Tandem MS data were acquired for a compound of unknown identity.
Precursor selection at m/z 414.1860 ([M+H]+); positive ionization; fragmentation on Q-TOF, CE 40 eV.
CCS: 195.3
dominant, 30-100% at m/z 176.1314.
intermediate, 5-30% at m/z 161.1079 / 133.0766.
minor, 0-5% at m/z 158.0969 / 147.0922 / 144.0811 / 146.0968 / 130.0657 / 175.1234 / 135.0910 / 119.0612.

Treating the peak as [M+H]+ leaves a neutral of 414.1860 - 1.0073 = 413.1787 Da.
formula_candidates=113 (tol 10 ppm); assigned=C22H27N3O3S; error=+3.4 ppm; rdbe=11
Explained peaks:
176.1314 C11H16N2+, loss of C11H12NO3S
161.1079 C10H13N2+, loss of C12H15NO3S
158.0969 C11H12N+, loss of C11H16N2O3S
147.0922 C9H11N2+, loss of C13H17NO3S
146.0968 C10H12N+, loss of C12H16N2O3S
144.0811 C10H10N+, loss of C12H18N2O3S
133.0766 C8H9N2+, loss of C14H19NO3S
Fragment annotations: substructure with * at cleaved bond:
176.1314 *N1c2ccccc2N(C)CCC1C
158.0969 *c1ccccc1N(C)CCC(*)C
Identified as CC(=O)N1CCCc2cc(S(=O)(=O)N3c4ccccc4N(C)CCC3C)ccc21 (molecular formula C22H27N3O3S).
